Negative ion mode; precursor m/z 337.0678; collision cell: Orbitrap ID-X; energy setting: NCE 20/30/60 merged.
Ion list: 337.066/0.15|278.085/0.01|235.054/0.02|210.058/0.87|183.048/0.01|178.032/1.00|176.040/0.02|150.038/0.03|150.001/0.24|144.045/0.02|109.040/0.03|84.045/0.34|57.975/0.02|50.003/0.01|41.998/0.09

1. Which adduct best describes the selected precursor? [M-H]-
2. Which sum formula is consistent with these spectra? C15H18N2O3S2
3. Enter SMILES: COC(=O)c1c(NC(=S)NC(=O)C2CC2)sc2c1CCCC2
